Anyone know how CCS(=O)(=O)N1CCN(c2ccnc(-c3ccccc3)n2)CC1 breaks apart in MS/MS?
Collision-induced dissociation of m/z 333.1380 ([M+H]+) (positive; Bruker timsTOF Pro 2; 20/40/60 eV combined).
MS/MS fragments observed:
abundant (> 30 %): [333.1391 [C16H21N4O2S+]]
less abundant (5–30 %): [155.0613 [C10H7N2+], 156.0692 [C10H8N2+], 184.0882 [C11H10N3+], 185.0957, 198.1032 [C12H12N3+], 212.1192 [C13H14N3+], 239.1298 [C14H15N4+]]
CCS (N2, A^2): 176.0
